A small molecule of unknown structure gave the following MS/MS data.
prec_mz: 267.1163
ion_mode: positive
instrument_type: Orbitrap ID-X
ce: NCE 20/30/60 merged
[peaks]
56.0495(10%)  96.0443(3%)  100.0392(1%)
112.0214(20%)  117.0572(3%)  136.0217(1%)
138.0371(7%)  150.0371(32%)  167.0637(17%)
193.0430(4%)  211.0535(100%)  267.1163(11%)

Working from [M+H]+: M = 267.1163 - 1.0073 = 266.1090 Da.
Entry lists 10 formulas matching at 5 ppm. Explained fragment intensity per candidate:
C13H18N2O2S +0.5 ppm, 100%
C11H12F2N6 -0.5 ppm, 57%
C12H20ClFO3 +2.0 ppm, 52%
The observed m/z 150.0371 matches C8H8NS+, which is contained in C13H18N2O2S and absent from C11H12F2N6.
Formula C13H18N2O2S matches the most product ion signal (+0.5 ppm, 6 rings plus double bonds).
Consistent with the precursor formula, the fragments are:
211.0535 C9H11N2O2S+, loss of butene (C4H8)
193.0430 C9H9N2OS+, loss of C4H10O
167.0637 C8H11N2S+, loss of a Boc group, as isobutene + CO2 (C5H8O2)
150.0371 C8H8NS+, loss of C5H11NO2
138.0371 C7H8NS+, loss of C6H11NO2
112.0214 C5H6NS+, loss of C8H13NO2
56.0495 C3H6N+, loss of C10H13NO2S
Assign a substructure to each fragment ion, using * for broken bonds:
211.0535 *OC(=O)N1CC(Sc2ccccn2)C1
193.0430 *C(=O)N1CC(Sc2ccccn2)C1
167.0637 *N1CC(Sc2ccccn2)C1
150.0371 *CC(C*)Sc1ccccn1
The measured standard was TERT-BUTYL 3-(PYRIDIN-2-YLTHIO)AZETIDINE-1-CARBOXYLATE (C13H18N2O2S), SMILES CC(C)(C)OC(=O)N1CC(Sc2ccccn2)C1.
